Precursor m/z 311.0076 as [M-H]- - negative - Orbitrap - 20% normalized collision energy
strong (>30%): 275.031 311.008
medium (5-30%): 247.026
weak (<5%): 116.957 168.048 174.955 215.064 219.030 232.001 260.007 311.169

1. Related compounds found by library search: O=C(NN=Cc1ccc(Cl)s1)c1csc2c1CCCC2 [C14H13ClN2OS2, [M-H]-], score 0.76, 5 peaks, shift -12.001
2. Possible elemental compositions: C17H7F2O2P (-0.9 ppm), C11H6F6N2S (-2.3 ppm), C13H13ClN2OS2 (-2.9 ppm); 50 CHNOPSFCl formulas within 5 ppm
3. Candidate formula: C13H13ClN2OS2
4. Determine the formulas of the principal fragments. 275.031 C13H11N2OS2-
5. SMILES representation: c1(Cl)ccc(C=NNC(=O)c2csc(C)c2CC)s1
